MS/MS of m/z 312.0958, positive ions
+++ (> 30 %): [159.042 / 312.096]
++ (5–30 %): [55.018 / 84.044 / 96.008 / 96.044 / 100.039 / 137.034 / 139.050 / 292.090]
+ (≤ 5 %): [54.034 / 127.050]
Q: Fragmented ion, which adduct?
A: [M+H]+
Q: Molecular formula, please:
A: C14H12F3N3O2
Q: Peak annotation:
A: 292.090 C14H12F2N3O2+, 159.042 C8H6F3+, 139.050 C6H7N2O2+, 137.034 C6H5N2O2+
Q: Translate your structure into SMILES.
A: COc1ncc(C(=O)NCc2ccc(C(F)(F)F)cc2)cn1
Q: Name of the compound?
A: 2-METHOXY-N-{[4-(TRIFLUOROMETHYL)PHENYL]METHYL}PYRIMIDINE-5-CARBOXAMIDE
Q: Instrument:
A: Orbitrap ID-X
Q: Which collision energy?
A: stepped or merged NCE 20/45/60
